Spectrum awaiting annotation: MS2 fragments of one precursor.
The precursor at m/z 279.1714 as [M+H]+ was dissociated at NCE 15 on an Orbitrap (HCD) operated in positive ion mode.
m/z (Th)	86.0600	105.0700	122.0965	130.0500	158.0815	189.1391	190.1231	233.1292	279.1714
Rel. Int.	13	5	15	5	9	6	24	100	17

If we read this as [M+H]+, the neutral should be 279.1714 - 1.0073 = 278.1641 Da.
6 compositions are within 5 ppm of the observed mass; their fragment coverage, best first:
C15H22N2O3 +3.9 ppm, 100%
C8H22N8OS +1.4 ppm, 73%
C12H23FN2O4 -0.2 ppm, 72%
C13H24F2N2S +4.7 ppm, 16%
C13H27O4P -2.1 ppm, 0%
m/z 190.1231 fits C12H16NO+ from C15H22N2O3 but has no sub-formula in C8H22N8OS.
The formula C15H22N2O3 best accounts for the observed fragments, at +3.9 ppm and RDBE 6.
Top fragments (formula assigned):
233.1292 C13H17N2O2+, loss of ethanol (C2H6O)
190.1231 C12H16NO+, loss of C3H7NO2
189.1391 C12H17N2+, loss of C3H6O3
158.0815 C7H12NO3+, loss of C8H11N
122.0965 C8H12N+, loss of C7H11NO3
105.0700 C8H9+, loss of C7H14N2O3
86.0600 C4H8NO+, loss of C11H15NO2
The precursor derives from santacruzamate A (C15H22N2O3), SMILES c1cccc(CCNC(=O)CCCNC(=O)OCC)c1.
What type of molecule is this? Organic acids and derivatives > Carboxylic acids and derivatives > Amino acids, peptides, and analogues
